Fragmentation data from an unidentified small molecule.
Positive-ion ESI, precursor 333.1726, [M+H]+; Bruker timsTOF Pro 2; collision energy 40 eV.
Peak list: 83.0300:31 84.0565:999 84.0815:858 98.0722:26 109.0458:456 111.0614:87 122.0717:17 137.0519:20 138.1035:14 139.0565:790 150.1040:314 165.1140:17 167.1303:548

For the [M+H]+ case the neutral comes to 333.1726 - 1.0073 = 332.1653 Da.
Elemental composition C17H21FN4O2 (+1.4 ppm, RDBE 9), picked from 40 formulas within 10 ppm.
Going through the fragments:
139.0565 C8H8FO+, loss of C9H14N4O
111.0614 C7H8F+, loss of C10H14N4O2
109.0458 C7H6F+, loss of C10H16N4O2; fluorobenzyl
84.0815 C5H10N+, loss of C12H12FN3O2; tetrahydropyridinium (piperidine type)
84.0565 C3H6N3+, loss of C14H16FNO2
83.0300 C5H4F+, loss of C12H18N4O2
Substructures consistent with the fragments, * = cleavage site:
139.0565 *Cc1cc(F)ccc1OC
111.0614 *Cc1cc(F)ccc1*
109.0458 *Cc1cc(F)ccc1*
84.0815 *C1CCCCN1*
Spectrum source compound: COc1ccc(F)cc1CC(=O)N1CCCCC1c1n[nH]c(C)n1, C17H21FN4O2.
